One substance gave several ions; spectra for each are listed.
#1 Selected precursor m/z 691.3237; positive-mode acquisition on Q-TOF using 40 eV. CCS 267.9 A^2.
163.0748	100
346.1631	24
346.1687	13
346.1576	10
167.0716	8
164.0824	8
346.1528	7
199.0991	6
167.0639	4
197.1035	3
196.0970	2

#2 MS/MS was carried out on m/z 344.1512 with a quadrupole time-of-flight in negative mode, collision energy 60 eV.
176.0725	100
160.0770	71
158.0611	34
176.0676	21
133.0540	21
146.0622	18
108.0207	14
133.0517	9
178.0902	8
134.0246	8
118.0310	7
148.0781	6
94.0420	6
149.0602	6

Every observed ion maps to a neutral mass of 345.1582 from 691.3237 as [2M+H]+; 345.1585 from 344.1512 as [M-H]-.
Anyone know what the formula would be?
C19H23NO5
MS2 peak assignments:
from the [2M+H]+ precursor, 346.1631 C19H24NO5+, 199.0991 C13H13NO+, 167.0716 C9H11O3+, 164.0824 C10H12O2+, 163.0748 C10H11O2+
Deduced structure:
O=C(O)C12CCC(C(=O)NCc3ccc4c(c3)OCCCO4)(CC1)C2
